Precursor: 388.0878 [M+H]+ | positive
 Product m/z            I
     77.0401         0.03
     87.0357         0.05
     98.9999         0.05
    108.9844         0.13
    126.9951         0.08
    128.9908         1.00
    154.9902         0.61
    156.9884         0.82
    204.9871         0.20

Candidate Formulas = C13H19F2NO8S (+1.5 ppm), C16H16ClF2N3O4 (+2.0 ppm), C10H14F4N7O3P (-6.9 ppm), C13H16F3NO9 (+7.3 ppm); 163 CHNOPSFCl formulas within 10 ppm
Formula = C16H16ClF2N3O4
Fragments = 204.9871 C8H4ClF2O2+, 108.9844 C6H2Cl+
Smiles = COC1CC(c2nc(C)no2)N(C(=O)c2cc(Cl)ccc2OC(F)F)C1
Name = 5-[(2R,4S)-1-[5-chloro-2-(difluoromethoxy)benzoyl]-4-methoxypyrrolidin-2-yl]-3-methyl-1,2,4-oxadiazole
Instrument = Bruker timsTOF Pro 2
Collision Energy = 60 eV
Ccs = 178.8
